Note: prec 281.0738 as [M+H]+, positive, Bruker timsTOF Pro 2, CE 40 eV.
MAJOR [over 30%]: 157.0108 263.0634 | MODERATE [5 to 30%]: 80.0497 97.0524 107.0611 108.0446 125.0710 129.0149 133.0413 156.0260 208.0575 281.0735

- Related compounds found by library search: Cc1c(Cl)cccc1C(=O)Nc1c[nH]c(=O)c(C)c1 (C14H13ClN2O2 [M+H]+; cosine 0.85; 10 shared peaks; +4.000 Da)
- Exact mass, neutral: 280.0659
- What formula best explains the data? C13H10F2N2O3
- Structure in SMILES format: Cc1cc(NC(=O)c2cc(F)c(O)c(F)c2)c[nH]c1=O
- What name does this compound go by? 3,5-difluoro-4-hydroxy-N-(5-methyl-6-oxo-1,6-dihydropyridin-3-yl)benzamide
